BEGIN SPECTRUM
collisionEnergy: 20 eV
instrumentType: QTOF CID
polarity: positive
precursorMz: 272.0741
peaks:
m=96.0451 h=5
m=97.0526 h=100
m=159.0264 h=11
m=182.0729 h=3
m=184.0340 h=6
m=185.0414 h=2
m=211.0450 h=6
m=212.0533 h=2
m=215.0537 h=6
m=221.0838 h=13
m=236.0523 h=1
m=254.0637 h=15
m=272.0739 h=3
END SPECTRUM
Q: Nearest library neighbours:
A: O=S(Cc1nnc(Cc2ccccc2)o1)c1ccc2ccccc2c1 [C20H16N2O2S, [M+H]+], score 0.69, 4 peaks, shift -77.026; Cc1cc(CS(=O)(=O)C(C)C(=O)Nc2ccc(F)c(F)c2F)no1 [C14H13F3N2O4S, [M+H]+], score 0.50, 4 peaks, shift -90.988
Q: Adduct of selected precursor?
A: [M+H]+
Q: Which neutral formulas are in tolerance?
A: C15H13NO2S (+0.5 ppm), C9H19Cl2N3S (-3.1 ppm), C10H8F3N5O (-4.7 ppm), C12H15Cl2N3 (+9.3 ppm); 29 CHNOPSFCl formulas within 10 ppm
Q: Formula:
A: C15H13NO2S
Q: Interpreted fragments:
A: 254.0637 C15H12NOS+, 159.0264 C10H7S+, 97.0526 C5H7NO+
Q: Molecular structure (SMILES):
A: Cc1cnc(CS(=O)c2ccc3ccccc3c2)o1
